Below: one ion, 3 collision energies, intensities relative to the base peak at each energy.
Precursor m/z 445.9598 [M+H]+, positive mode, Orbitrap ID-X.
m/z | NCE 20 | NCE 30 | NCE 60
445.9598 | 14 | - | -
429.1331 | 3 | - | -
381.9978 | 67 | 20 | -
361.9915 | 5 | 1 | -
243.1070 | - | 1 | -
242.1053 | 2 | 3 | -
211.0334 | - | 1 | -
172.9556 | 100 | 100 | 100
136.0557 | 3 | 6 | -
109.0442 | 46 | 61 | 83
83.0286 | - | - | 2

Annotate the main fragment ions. 172.9556 C7H3Cl2O+; 109.0442 C7H6F+
Empirical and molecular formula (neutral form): C16H10Cl2FN3O3S2
Annotated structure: O=C(Nc1nnc(S(=O)(=O)Cc2ccccc2F)s1)c1ccc(Cl)cc1Cl
